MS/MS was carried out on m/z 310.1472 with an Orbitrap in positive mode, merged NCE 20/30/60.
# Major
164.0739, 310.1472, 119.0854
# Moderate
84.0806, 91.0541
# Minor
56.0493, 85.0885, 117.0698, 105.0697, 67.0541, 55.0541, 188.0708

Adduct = [M+H]+
Neutral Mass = 309.1399
Formula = C16H23NO3S
Smiles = CCc1cccc(CC(=O)N2CCC(CS(C)(=O)=O)C2)c1
